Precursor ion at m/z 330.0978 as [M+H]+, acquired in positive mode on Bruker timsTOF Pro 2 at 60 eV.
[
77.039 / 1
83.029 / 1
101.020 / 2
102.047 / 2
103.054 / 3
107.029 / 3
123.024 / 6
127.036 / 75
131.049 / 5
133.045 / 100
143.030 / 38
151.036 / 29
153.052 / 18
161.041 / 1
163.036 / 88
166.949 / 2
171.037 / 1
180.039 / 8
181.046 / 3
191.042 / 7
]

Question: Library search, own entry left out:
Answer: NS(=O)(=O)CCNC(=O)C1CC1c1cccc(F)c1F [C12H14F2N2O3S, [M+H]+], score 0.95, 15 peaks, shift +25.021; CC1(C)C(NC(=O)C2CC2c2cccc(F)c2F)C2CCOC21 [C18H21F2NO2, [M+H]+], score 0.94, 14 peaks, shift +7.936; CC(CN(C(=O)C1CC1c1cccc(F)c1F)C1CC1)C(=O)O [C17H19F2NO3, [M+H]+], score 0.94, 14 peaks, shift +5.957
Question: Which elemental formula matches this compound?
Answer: C15H17F2NO3S
Question: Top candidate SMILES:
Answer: O=C(NC1CCCS(=O)(=O)C1)C1CC1c1cccc(F)c1F
